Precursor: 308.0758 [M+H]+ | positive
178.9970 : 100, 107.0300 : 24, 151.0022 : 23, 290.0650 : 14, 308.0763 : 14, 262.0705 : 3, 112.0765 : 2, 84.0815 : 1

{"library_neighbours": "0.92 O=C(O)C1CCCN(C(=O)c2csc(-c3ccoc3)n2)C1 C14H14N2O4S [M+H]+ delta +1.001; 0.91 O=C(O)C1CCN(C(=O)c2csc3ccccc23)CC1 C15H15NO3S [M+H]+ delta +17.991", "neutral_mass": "307.0678", "formula": "C15H14FNO3S", "rdbe": "9", "smiles": "O=C(O)C1CCCN(C(=O)c2cc3cc(F)ccc3s2)C1", "name": "1-(5-fluoro-1-benzothiophene-2-carbonyl)piperidine-3-carboxylic acid", "instrument": "Bruker timsTOF Pro 2", "collision_energy": "stepped 20/40/60 eV", "ccs": "166.1"}
